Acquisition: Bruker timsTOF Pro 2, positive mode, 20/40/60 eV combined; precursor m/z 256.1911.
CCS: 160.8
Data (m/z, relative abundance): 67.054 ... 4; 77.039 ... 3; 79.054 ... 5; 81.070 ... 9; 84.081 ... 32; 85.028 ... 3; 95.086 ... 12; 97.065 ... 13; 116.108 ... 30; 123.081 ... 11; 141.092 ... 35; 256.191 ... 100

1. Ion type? [M+H]+
2. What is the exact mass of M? 255.1834
3. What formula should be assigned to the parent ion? C14H26NO3+
4. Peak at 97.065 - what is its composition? C6H9O+
5. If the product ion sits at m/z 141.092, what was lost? C6H13NO
6. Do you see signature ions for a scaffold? 84.081 = tetrahydropyridinium (piperidine type)
7. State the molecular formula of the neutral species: C14H25NO3
8. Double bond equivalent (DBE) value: 3
9. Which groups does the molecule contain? amide, methoxy, piperidine
10. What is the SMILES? COC1CCN(C(=O)CCC2CCCCO2)CC1
